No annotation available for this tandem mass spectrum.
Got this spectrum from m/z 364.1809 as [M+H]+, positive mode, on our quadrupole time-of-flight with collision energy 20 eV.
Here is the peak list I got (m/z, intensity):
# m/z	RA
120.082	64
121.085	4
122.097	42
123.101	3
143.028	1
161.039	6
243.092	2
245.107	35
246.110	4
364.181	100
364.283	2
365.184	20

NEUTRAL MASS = 363.1729
FORMULA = C17H25N5O2S
RDBE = 8
GROUPS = tertiary amine, sulfonamide, pyridine, piperazine, imidazole
SMILES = Cc1ccc(CN2CCN(S(=O)(=O)c3cn(C)c(C)n3)CC2)c(C)n1
NAME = 1-[(1,2-dimethyl-1H-imidazol-4-yl)sulfonyl]-4-[(2,6-dimethylpyridin-3-yl)methyl]piperazine
